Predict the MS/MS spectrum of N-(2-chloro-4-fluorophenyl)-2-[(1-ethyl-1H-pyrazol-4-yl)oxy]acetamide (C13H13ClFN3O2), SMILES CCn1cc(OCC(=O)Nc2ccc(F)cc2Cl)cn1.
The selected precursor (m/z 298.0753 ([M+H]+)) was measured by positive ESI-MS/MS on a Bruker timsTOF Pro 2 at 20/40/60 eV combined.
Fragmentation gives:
DOMINANT (>30%): [152.051,298.076]
INTERMEDIATE (5-30%): [95.030,97.042,111.054,113.071,122.041,123.047,124.056,125.071,151.043,153.058,158.017]
MINOR (<5%): [84.033,85.040,109.045,123.025,186.012,187.020,243.070]
